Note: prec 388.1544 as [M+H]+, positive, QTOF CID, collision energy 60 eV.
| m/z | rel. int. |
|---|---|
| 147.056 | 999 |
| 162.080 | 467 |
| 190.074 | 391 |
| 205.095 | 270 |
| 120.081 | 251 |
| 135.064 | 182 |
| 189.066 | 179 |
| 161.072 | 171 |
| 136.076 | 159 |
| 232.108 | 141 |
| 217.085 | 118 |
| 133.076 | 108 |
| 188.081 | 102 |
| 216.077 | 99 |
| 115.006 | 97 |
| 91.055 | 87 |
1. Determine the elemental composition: C19H22ClN5O2
2. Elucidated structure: Cc1noc2nc(C(C)C)cc(C(=O)N3CCC(n4cc(Cl)cn4)CC3)c12
